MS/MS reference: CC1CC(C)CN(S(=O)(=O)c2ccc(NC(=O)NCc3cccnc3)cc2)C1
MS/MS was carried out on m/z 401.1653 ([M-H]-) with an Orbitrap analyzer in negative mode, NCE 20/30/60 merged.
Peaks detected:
mz,intensity
91.042,105
107.037,482
155.004,455
267.117,999
401.166,77
